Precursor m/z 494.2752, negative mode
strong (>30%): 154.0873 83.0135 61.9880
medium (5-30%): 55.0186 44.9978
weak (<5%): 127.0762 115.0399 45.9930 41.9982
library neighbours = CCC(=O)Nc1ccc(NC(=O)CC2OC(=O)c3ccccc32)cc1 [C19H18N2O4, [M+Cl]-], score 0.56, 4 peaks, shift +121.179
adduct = [M+HCOO]-
formula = C25H39NO6
precursor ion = C26H40NO8-
instrument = Orbitrap ID-X
collision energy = NCE 60
